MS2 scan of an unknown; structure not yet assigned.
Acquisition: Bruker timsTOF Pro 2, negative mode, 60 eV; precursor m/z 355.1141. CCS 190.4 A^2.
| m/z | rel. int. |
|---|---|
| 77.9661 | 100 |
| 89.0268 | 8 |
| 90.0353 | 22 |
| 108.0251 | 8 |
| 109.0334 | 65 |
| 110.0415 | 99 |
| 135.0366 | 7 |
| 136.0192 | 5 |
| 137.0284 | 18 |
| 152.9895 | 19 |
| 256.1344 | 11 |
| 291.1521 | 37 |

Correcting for [M-H]-, the parent compound comes out at 355.1141 + 1.0073 = 356.1214 Da.
How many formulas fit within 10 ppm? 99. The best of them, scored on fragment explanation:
C9H21FN8O2S2 +0.2 ppm, 98%
C13H22F2N2O5S -1.0 ppm, 97%
C10H25N6O2PS2 -1.2 ppm, 99%
C16H21FN2O4S +2.2 ppm, 99%
C12H26ClN4O2PS +3.1 ppm, 99%
Equal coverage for C16H21FN2O4S and C10H25N6O2PS2 in the MS/MS; the formula we report is C16H21FN2O4S (+2.2 ppm, RDBE 7).
With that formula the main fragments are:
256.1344 C16H18NO2-, loss of FH2NO2S
152.9895 C6H3NO2S-, loss of C10H17FNO2
110.0415 C6H5FN-, loss of C10H15NO4S
108.0251 C6H3FN-, loss of C10H17NO4S
90.0353 C6H4N-, loss of C10H16FNO4S
89.0268 C6H3N-, loss of C10H17FNO4S
77.9661 NO2S-, loss of C16H20FNO2
Here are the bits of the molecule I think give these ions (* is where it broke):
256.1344 *c1ccc(C(=O)N2CCC3(CCOCC3)C2C)cc1*
152.9895 *c1ccc(S(N)(=O)=O)c(*)c1
77.9661 *S(N)(=O)=O
Result: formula C16H21FN2O4S, SMILES CC1N(C(=O)c2ccc(S(N)(=O)=O)c(F)c2)CCC12CCOCC2
